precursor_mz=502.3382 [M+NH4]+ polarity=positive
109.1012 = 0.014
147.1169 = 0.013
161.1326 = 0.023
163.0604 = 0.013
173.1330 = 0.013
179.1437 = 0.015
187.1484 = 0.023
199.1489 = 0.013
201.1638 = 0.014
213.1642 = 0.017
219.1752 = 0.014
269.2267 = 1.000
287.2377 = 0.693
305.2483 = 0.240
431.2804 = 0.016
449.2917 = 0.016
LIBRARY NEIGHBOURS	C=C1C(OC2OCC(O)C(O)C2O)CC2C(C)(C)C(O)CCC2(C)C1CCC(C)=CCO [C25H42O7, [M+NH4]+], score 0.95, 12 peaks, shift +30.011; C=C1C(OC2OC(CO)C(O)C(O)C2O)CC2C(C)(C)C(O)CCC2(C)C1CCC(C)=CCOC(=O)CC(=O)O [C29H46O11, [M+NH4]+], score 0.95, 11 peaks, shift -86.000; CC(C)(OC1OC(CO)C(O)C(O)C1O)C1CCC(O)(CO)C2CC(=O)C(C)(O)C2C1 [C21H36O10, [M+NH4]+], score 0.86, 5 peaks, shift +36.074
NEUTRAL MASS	484.3036
FORMULA	C26H44O8
FRAGMENTS	305.2483 C20H33O2+; 287.2377 C20H31O+; 269.2267 C20H29+
RDBE	5
NP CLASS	Terpenoids / Diterpenoids / Labdane diterpenoids
SMILES	C=C1C(OC2OC(CO)C(O)C(O)C2O)CC2C(C)(C)C(O)CCC2(C)C1CCC(C)=CCO
REPORTED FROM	Acanthospermum hispidum
INSTRUMENT	Orbitrap ID-X
COLLISION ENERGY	NCE 20
